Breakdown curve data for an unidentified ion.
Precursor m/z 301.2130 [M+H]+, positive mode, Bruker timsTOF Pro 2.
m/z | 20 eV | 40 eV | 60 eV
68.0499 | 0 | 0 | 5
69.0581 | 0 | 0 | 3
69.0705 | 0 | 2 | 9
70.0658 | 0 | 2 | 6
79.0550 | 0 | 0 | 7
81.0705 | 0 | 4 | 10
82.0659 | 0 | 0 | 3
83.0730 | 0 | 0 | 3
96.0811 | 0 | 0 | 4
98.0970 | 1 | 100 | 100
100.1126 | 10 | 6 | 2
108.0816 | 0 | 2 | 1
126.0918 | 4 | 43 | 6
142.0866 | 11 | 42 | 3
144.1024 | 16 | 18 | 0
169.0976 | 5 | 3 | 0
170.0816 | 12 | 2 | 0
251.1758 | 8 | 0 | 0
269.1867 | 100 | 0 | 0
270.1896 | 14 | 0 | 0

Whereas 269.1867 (C14H25N2O3+) is the most intense fragment under gentle conditions, 98.0970 (C6H12N+) prevails under harsh ones.
Question: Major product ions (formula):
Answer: 269.1867 C14H25N2O3+, 170.0816 C8H12NO3+, 144.1024 C7H14NO2+, 142.0866 C7H12NO2+, 126.0918 C7H12NO+, 98.0970 C6H12N+, 81.0705 C6H9+
Question: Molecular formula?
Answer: C15H28N2O4
Question: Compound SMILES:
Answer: CCC(CC)(CNC(=O)N1CCC(C)C(C(=O)O)C1)OC
Question: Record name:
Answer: 1-[(2-ethyl-2-methoxybutyl)carbamoyl]-4-methylpiperidine-3-carboxylic acid
